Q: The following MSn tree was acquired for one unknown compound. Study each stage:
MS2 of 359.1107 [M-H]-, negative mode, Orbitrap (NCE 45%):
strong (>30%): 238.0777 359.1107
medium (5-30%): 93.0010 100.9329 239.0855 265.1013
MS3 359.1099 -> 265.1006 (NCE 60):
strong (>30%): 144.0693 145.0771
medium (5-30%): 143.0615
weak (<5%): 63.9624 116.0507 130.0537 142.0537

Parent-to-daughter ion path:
C15H23N2O4S2- -(C2H6O2S)-> C13H17N2O2S-
Determine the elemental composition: C15H24N2O4S2. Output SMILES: C(C)(C)CS(=O)(=O)Nc1ccc2c(c1)CN(S(=O)(=O)CC)CC2.
